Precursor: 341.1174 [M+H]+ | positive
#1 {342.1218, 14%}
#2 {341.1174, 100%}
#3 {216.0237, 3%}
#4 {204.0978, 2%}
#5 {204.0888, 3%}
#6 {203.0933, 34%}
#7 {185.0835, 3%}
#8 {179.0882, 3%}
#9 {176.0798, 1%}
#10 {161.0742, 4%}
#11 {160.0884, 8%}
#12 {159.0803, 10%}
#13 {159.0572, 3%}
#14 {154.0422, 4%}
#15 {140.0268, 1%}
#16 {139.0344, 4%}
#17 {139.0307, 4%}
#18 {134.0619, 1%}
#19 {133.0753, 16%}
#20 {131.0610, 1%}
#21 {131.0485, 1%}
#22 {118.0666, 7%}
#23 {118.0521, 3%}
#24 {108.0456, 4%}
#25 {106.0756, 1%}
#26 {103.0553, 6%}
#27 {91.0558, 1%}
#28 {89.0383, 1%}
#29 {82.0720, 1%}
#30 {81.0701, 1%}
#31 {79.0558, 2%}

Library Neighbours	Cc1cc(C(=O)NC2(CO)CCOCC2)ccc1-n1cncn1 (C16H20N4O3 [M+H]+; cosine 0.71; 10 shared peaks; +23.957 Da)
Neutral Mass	340.1091
Formula	C18H17ClN4O
Rdbe	12
Smiles	Cc1cc(C(=O)NC(C)c2ccccc2Cl)ccc1-n1cncn1
Name	N-[1-(2-chlorophenyl)ethyl]-3-methyl-4-(1H-1,2,4-triazol-1-yl)benzamide
Instrument	Bruker timsTOF Pro 2
Collision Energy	stepped 20/40/60 eV
Ccs	196.2
